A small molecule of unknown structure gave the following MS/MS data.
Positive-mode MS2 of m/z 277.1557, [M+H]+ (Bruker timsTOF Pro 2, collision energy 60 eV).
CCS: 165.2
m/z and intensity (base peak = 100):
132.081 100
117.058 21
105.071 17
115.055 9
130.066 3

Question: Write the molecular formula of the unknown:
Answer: C15H20N2O3
Question: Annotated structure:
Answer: CC(=O)N1CCc2ccccc2C1CC(=O)NCCO
